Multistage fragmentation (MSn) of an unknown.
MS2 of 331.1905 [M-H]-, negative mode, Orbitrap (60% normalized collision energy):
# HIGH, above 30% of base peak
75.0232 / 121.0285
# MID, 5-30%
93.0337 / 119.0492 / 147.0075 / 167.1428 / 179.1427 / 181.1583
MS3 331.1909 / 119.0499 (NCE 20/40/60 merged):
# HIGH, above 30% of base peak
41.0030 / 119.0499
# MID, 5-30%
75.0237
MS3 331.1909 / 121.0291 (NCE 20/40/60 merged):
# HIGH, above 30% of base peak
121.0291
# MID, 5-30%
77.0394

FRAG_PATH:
C20H27O4-, minus C12H20O3 gives C8H7O-
C20H27O4-, minus C13H22O2 gives C7H5O2-
{"formula": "C20H28O4", "smiles": "O=C(OC(C)C1CCC(CCCC)CC1)c1ccccc1C(=O)O"}
